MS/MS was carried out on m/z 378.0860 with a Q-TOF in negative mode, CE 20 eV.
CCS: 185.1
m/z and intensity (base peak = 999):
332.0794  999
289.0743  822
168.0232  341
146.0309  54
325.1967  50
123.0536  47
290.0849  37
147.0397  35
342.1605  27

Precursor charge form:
[M+HCOO]-
Molecule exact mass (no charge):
333.0880
Formula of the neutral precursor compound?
C16H16ClN3O3
Formula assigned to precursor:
C17H17ClN3O5-
From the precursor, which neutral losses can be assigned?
CH2O2 (formic acid from the adduct) to 332.0794
Resolved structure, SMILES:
COc1ccncc1CNC(=O)NC1COc2cccc(Cl)c21
